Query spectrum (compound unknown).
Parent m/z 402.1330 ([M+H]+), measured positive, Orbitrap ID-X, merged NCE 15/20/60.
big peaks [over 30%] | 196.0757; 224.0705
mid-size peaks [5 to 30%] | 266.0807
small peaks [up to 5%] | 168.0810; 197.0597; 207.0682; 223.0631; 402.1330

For [M+H]+ the neutral molecule weighs 402.1330 - 1.0073 = 401.1257.
The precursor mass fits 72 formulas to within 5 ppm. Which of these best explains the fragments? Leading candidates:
C19H20ClN5O3 +0.6 ppm, 100%
C18H20N5O4P +1.1 ppm, 100%
C24H19NO5 -1.5 ppm, 100%
C17H16FN7O4 +2.4 ppm, 100%
C15H21F2N7S2 -2.7 ppm, 100%
Result: C24H19NO5 (-1.5 ppm, RDBE 16). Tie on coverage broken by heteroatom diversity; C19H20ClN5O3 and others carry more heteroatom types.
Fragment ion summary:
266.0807 C16H12NO3+, loss of C8H8O2
224.0705 C14H10NO2+, loss of C10H10O3
196.0757 C13H10NO+, loss of C11H10O4
Class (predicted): Benzenoids / Phenol esters
Compound: Oxyphenisatin acetate. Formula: C24H19NO5. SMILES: CC(=O)Oc1ccc(C2(c3ccc(OC(C)=O)cc3)C(=O)Nc3ccccc32)cc1.
